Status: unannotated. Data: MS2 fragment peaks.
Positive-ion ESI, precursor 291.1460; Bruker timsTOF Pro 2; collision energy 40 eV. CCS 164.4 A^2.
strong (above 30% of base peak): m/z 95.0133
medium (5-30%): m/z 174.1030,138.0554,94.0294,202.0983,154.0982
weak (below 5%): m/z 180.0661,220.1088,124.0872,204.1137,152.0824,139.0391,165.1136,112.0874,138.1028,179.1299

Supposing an [M+H]+ ion, M works out to 291.1460 - 1.0073 = 290.1387 Da.
With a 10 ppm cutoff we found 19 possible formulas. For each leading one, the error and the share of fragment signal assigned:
C12H23N2O4P -2.8 ppm, 97%
C14H18N4O3 +2.9 ppm, 100%
C9H19ClN8O +5.8 ppm, 100%
C8H19N8O2P +6.4 ppm, 100%
Parsimony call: C14H18N4O3 (+2.9 ppm, RDBE 8) beats C9H19ClN8O, which covers the fragments equally but needs more heteroatom kinds.
Subformula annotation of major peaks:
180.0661 C9H10NO3+, loss of C5H9N3
154.0982 C7H12N3O+, loss of C7H7NO2
138.0554 C7H8NO2+, loss of C7H11N3O
95.0133 C5H3O2+, loss of C9H16N4O
94.0294 C5H4NO+, loss of C9H15N3O2
Each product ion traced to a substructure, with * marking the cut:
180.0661 *C1CN(C(=O)c2ccco2)CCO1
95.0133 *C(=O)c1ccco1
Taken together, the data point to 4-(furan-2-carbonyl)-2-[3-(propan-2-yl)-1H-1,2,4-triazol-5-yl]morpholine (C14H18N4O3; CC(C)c1n[nH]c(C2CN(C(=O)c3ccco3)CCO2)n1).
